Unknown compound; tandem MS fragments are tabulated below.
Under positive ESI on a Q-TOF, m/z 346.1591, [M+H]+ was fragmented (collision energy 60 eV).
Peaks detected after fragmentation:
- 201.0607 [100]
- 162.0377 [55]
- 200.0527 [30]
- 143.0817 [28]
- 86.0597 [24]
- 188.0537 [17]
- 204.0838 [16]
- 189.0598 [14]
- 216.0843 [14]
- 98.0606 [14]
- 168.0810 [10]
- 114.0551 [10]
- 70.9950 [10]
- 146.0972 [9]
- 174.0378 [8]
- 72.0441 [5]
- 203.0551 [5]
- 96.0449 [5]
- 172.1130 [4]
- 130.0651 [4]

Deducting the [M+H]+ adduct from the precursor gives 346.1591 - 1.0073 = 345.1518 Da.
59 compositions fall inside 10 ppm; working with C18H23N3O2S (+2.1 ppm; RDBE 9).
Key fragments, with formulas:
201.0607 C12H11NS+, loss of C6H13N2O2
200.0527 C12H10NS+, loss of C6H14N2O2
162.0377 C9H8NS+, loss of C9H16N2O2
143.0817 C6H11N2O2+, loss of C12H13NS
86.0597 C4H8NO+, loss of C14H16N2OS
Fragment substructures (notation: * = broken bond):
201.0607 *c1cnc(-c2ccc(C(C)C)cc2)s1
200.0527 *c1cnc(-c2ccc(C(C)C)cc2)s1
162.0377 *c1ccc(-c2ncc(*)s2)cc1
143.0817 *CN1CCOC(C(N)=O)C1
The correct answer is 4-({2-[4-(propan-2-yl)phenyl]-1,3-thiazol-5-yl}methyl)morpholine-2-carboxamide, C18H23N3O2S, SMILES CC(C)c1ccc(-c2ncc(CN3CCOC(C(N)=O)C3)s2)cc1.
